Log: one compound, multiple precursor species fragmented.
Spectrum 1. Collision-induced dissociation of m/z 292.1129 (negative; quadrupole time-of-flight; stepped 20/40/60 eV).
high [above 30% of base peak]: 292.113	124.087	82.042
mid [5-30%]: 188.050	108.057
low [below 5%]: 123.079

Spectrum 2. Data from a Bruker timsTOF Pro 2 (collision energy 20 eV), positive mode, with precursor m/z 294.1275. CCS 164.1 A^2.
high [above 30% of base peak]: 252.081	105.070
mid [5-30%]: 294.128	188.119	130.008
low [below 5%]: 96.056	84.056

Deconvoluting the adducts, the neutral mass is 293.1202 from 292.1129 as [M-H]-; 293.1202 from 294.1275 as [M+H]+.
- Based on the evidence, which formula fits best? C14H19N3O2S
- Fragment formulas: from the [M-H]- precursor, 188.050 C6H10N3O2S-; 124.087 C6H10N3-; 108.057 C5H6N3-; 82.042 C3H4N3-
- Putative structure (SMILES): CC(C)n1nccc1NS(=O)(=O)CCc1ccccc1
